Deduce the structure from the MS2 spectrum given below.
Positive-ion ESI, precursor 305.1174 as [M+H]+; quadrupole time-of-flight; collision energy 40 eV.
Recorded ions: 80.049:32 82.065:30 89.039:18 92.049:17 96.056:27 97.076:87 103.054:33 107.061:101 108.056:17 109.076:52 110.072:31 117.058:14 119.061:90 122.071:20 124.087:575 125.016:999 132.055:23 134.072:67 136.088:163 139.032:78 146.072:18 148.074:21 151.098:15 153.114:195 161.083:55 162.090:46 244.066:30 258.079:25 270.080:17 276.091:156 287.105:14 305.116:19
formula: C15H17ClN4O
smiles: O=C(Cc1ccc(Cl)cc1)Nc1cn[nH]c1C1CCNC1
